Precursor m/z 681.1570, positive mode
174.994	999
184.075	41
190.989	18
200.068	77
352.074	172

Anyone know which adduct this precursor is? [2M+Na]+. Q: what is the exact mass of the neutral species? 329.0834. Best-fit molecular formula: C16H15N3O3S. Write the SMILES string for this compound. CC(C)Oc1ccc(-c2nonc2NC(=O)c2cccs2)cc1. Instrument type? Bruker timsTOF Pro 2. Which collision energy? 60 eV. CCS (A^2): 281.1.
